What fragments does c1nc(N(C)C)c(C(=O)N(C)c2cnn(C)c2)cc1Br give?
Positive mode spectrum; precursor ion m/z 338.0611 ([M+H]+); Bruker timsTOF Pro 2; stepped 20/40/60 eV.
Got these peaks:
226.9823|1.000,155.9452|0.187,198.9870|0.120,119.0608|0.091,157.9606|0.052,169.9605|0.052,338.0623|0.043,171.9763|0.028
